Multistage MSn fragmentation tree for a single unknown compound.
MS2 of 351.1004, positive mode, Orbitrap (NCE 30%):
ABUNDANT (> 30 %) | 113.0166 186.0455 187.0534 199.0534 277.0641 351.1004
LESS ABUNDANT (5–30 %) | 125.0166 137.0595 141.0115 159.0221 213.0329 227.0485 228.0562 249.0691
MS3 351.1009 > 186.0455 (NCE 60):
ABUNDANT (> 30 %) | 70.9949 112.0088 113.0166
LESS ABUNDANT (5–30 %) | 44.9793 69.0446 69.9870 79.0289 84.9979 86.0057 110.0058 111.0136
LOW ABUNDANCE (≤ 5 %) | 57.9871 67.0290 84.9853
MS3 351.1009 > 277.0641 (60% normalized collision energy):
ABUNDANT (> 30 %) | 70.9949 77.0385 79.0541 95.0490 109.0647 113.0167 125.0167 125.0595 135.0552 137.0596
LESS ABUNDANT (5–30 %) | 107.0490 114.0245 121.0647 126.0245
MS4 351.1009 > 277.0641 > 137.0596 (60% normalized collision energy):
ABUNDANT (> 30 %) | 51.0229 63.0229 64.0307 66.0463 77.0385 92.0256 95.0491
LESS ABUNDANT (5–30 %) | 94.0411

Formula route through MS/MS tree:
C16H19N2O5S+ -(C9H9O3)-> C7H10N2O2S+
C16H19N2O5S+ -(C3H6O2)-> C13H13N2O3S+ -(C5H4N2OS)-> C8H9O2+
1. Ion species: [M+H]+
2. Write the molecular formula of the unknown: C16H18N2O5S
3. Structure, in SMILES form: CCOC(=O)Cc1csc(NC(=O)COc2ccc(OC)cc2)n1
